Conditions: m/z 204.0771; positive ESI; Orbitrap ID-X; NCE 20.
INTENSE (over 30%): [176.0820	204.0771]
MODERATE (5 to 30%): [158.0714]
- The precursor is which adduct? [M+H]+
- Enter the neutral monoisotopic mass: 203.0695
- State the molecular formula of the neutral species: C10H9N3O2
- Which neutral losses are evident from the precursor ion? CO (carbon monoxide) to 176.0820, CH2O2 (formic acid (or H2O + CO)) to 158.0714
- SMILES: Cn1cc(-c2ccc(C(=O)O)nc2)cn1
